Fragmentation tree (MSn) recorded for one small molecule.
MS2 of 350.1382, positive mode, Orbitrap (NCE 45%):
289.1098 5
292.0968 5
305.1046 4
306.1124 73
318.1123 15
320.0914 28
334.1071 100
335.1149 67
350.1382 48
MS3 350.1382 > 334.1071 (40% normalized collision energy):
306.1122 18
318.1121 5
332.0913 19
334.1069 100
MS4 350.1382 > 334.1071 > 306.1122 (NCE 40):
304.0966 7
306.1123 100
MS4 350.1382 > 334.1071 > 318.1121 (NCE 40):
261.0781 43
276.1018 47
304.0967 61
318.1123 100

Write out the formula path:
C21H20NO4+ -(CH4)-> C20H16NO4+ -(CO)-> C19H16NO3+
C21H20NO4+ -(CH4)-> C20H16NO4+ -(O)-> C20H16NO3+
adduct: [M]+
formula: C21H20NO4+
class: Alkaloids and derivatives > Protoberberine alkaloids and derivatives
name: 13-Methylberberine
smiles: COc1ccc2c(C)c3[n+](cc2c1OC)CCc1cc2c(cc1-3)OCO2
